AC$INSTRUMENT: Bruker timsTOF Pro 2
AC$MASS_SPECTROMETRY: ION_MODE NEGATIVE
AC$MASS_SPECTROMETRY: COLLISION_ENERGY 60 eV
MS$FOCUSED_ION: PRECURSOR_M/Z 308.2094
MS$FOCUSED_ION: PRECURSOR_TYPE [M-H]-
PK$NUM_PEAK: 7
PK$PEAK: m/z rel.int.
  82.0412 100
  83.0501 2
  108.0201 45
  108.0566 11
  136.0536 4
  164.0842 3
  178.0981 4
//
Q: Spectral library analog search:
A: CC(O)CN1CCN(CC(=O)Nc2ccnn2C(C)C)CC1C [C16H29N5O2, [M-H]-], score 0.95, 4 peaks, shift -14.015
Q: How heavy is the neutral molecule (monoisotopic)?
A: 309.2165
Q: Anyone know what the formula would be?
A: C15H27N5O2
Q: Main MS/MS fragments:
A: 178.0981 C9H12N3O-, 164.0842 C8H10N3O-, 136.0536 C6H6N3O-, 108.0566 C5H6N3-, 108.0201 C4H2N3O-, 82.0412 C3H4N3-
Q: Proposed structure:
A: CC(C(=O)Nc1ccnn1C(C)C)N1CCN(CCO)CC1
Q: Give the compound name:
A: 2-[4-(2-hydroxyethyl)piperazin-1-yl]-N-[1-(propan-2-yl)-1H-pyrazol-5-yl]propanamide
